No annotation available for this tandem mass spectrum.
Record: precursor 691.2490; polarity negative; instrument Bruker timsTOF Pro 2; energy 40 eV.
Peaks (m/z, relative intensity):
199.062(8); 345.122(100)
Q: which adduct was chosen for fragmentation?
[2M-H]-
Formula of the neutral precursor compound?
C17H14N8O
Compound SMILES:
Cc1nc(-c2cccc(NC(=O)c3ccnc(-n4cncn4)c3)c2)n[nH]1
